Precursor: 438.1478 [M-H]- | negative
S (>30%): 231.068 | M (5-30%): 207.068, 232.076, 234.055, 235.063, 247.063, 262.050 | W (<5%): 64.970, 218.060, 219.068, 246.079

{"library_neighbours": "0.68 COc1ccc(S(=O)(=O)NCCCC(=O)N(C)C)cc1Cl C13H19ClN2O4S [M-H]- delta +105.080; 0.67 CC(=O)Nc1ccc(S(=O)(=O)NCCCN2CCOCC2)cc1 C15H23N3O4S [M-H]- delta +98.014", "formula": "C23H25N3O4S", "smiles": "C(CCNS(=O)(=O)c1ccc2c(c1)Cc1c-2[nH]c(=O)c2ccccc12)N1CCOCC1", "instrument": "Orbitrap ID-X", "collision_energy": "60% (normalized)"}
